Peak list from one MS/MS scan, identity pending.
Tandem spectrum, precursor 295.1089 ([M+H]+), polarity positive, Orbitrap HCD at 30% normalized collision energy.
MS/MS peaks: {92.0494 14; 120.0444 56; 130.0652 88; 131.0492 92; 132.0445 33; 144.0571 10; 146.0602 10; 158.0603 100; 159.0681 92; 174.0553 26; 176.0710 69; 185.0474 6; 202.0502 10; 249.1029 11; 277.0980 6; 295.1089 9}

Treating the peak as [M+H]+ leaves a neutral of 295.1089 - 1.0073 = 294.1016 Da.
5 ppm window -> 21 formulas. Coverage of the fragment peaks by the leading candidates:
C14H15FN2O4 +0.1 ppm, 98%
C10H14N8OS +1.7 ppm, 97%
C17H14N2O3 +4.0 ppm, 100%
Formula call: C17H14N2O3 | +4.0 ppm | RDBE 12
Top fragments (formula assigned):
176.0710 C10H10NO2+, loss of C7H5NO
159.0681 C10H9NO+, loss of C7H6NO2
158.0603 C10H8NO+, loss of C7H7NO2
131.0492 C9H7O+, loss of C8H8N2O2
130.0652 C9H8N+, loss of C8H7NO3
Give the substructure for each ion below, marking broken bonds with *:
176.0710 *C12CC1C(=NO)c1ccccc1O2
159.0681 *C1CC1(*)C(=O)Nc1ccccc1
Into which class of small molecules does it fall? Benzopyrans / 1-benzopyrans
Everything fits PHCCC, C17H14N2O3, SMILES O=C(Nc1ccccc1)C12CC1C(=NO)c1ccccc1O2.
Other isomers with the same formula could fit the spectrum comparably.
